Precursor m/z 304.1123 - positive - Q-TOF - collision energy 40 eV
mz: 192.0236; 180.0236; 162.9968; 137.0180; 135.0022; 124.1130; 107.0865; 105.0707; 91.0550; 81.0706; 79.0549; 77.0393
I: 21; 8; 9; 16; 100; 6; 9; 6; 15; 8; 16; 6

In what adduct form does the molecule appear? [M+H]+
Candidate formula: C15H17N3O2S
Proposed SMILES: O=C(c1ncnc2ccsc12)N1CCCCC12CCOC2
